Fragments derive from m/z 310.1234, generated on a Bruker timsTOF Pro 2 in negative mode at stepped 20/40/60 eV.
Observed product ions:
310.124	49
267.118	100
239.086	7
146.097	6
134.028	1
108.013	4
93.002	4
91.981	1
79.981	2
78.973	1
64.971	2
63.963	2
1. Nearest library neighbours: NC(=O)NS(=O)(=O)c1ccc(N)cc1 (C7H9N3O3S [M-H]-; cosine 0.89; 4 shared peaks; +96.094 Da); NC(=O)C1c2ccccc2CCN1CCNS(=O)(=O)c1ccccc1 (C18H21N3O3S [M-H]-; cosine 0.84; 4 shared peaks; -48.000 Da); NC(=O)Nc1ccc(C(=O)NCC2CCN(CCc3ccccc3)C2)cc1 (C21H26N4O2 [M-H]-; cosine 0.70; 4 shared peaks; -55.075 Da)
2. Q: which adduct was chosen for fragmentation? [M-H]-
3. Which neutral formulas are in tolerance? C14H21N3O3S (+1.0 ppm), C9H22ClN7OS (+3.8 ppm), C16H22ClNO3 (+6.0 ppm), C10H21N3O8 (-7.0 ppm); 35 CHNOPSFCl formulas within 10 ppm
4. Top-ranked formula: C14H21N3O3S
5. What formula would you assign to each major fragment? 267.118 C13H19N2O2S-; 239.086 C11H15N2O2S-; 146.097 C10H12N-
6. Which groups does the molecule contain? amide; tertiary amine; sulfonamide; benzene ring
7. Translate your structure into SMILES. CCS(=O)(=O)NCCN1CCc2ccccc2C1C(N)=O
